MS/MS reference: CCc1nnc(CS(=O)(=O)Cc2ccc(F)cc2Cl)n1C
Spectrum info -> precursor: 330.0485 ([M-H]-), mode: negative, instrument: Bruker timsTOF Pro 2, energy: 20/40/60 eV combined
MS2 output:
[(205.961 100%)|(330.049 38%)|(141.999 23%)|(187.043 10%)|(266.087 10%)|(230.110 7%)|(294.071 5%)|(246.105 2%)]
Collision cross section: 167.0
